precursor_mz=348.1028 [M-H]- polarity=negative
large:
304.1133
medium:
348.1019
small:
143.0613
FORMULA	C16H19N3O4S
FRAGMENTS	304.1133 C15H18N3O2S-, 143.0613 C9H7N2-
RDBE	9
SMILES	O=C(O)CC1CCCCN1S(=O)(=O)c1cnn(-c2ccccc2)c1
INSTRUMENT	Bruker timsTOF Pro 2
COLLISION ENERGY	20 eV
CCS	178.3
